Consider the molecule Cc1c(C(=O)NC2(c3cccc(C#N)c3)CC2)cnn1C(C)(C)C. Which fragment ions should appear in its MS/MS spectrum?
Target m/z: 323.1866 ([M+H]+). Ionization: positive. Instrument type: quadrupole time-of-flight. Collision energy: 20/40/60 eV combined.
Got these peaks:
- s, 30-100%: 267.124 [C15H15N4O+], 109.040 [C5H5N2O+]
- m, 5-30%: 159.092 [C10H11N2+], 115.055 [C9H7+], 142.065 [C10H8N+], 116.051 [C8H6N+], 140.050 [C10H6N+], 83.060 [C4H7N2+]
- w, 0-5%: 82.028 [C4H4NO+], 68.013
